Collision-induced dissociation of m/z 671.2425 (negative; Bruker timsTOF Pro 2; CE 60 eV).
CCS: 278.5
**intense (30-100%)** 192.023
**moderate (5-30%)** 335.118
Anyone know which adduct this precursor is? [2M-H]-. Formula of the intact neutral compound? C15H20N4O3S. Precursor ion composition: C30H39N8O6S2-.
